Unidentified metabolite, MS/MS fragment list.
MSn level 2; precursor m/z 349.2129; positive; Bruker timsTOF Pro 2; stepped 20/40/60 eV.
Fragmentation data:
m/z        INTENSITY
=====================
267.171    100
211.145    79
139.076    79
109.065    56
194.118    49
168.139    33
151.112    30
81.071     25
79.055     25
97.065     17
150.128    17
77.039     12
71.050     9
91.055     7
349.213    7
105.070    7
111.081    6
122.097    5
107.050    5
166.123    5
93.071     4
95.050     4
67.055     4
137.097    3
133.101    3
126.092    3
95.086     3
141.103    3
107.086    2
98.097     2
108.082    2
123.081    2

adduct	[M+H]+
formula	C19H28N2O4
smiles	COCC(NC(=O)N1CC2(CCC2)C1C1CCCO1)c1ccc(C)o1
name	N-[2-methoxy-1-(5-methylfuran-2-yl)ethyl]-1-(oxolan-2-yl)-2-azaspiro[3.3]heptane-2-carboxamide
